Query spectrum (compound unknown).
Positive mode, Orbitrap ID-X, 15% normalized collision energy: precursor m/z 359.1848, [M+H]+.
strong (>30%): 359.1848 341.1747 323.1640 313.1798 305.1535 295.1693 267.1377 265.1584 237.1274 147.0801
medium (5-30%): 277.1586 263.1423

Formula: C21H26O5
Smiles: C12=CC(=O)C=CC1(C)C1C(=O)CC3(C)C(CCC3(O)C(=O)CO)C1CC2
Name: prednisone
